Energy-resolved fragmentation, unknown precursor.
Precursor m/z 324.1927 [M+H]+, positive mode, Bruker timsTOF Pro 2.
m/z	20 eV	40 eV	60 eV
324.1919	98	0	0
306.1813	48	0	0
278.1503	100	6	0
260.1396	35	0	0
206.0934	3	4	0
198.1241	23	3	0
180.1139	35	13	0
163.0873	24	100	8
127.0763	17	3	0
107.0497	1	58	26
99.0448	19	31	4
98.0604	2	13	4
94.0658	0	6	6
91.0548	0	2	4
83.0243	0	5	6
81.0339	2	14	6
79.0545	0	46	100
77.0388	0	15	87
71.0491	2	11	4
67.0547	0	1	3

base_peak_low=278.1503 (C14H20N3O3+); base_peak_high=79.0545 (C6H7+)
Which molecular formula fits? C16H25N3O4. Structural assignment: CCOC1CC(C(=O)NCC2CC(c3nc(C)no3)CC2O)C1.
